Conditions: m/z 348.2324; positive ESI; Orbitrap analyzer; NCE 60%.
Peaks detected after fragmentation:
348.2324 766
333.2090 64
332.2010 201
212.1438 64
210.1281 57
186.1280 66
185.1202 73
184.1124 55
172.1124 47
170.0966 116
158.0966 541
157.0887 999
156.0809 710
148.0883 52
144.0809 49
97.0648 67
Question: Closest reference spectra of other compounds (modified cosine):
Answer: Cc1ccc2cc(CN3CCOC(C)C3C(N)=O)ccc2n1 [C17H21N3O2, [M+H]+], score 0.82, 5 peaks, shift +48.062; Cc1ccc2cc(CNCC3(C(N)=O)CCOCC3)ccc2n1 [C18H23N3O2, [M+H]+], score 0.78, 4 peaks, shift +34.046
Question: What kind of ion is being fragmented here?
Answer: [M+H]+
Question: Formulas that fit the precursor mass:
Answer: C24H29NO (+0.6 ppm), C11H28F3N7O2 (-1.5 ppm), C16H33N3O3S (+2.5 ppm); 9 CHNOPSFCl formulas within 5 ppm
Question: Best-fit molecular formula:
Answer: C24H29NO
Question: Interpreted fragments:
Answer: 332.2010 C23H26NO+; 170.0966 C12H12N+; 158.0966 C11H12N+; 157.0887 C11H11N+; 156.0809 C11H10N+
Question: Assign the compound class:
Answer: Steroids and steroid derivatives / Androstane steroids
Question: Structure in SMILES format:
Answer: CC12CCC(=O)C=C1CCC1C2CCC2(C)C(c3cccnc3)=CCC12
